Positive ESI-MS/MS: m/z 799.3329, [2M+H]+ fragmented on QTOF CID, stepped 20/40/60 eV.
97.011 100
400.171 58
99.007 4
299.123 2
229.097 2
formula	C21H25N3O3S
smiles	COCCN(Cc1cccs1)C(=O)c1nn(CC(C)C)c(=O)c2ccccc12
name	N-(2-methoxyethyl)-3-(2-methylpropyl)-4-oxo-N-[(thiophen-2-yl)methyl]-3,4-dihydrophthalazine-1-carboxamide
